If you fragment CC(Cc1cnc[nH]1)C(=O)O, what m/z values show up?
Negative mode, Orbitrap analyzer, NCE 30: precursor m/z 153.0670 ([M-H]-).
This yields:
55.0185 11
67.0297 11
73.0291 11
80.0376 65
81.0454 3
107.0612 8
109.0768 100
135.0562 49
153.0668 27
